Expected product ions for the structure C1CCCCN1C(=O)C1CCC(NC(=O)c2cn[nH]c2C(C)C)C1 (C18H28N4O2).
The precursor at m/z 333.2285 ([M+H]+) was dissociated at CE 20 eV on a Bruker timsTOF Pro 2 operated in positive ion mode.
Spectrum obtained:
strong (>30%): 137.0717 197.1656 333.2290
medium (5-30%): 180.1390 223.1451 248.1401
weak (<5%): 86.0972 136.0875 315.2188
